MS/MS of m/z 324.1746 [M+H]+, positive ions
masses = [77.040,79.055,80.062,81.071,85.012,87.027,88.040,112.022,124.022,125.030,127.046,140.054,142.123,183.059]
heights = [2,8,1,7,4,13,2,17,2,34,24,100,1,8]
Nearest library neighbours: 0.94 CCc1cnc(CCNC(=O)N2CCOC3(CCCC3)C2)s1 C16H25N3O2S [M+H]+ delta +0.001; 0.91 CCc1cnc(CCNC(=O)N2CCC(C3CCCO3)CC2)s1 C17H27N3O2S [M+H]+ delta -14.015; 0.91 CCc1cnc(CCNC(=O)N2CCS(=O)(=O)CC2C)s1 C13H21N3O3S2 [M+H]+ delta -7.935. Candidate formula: C16H25N3O2S. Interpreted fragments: 140.054 C7H10NS+; 127.046 C6H9NS+; 125.030 C6H7NS+. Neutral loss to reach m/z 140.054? C9H16N2O2. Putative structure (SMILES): CCc1cnc(CCNC(=O)N2CCOCC3(CCC3)C2)s1. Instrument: Bruker timsTOF Pro 2. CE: 60 eV. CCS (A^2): 178.5.
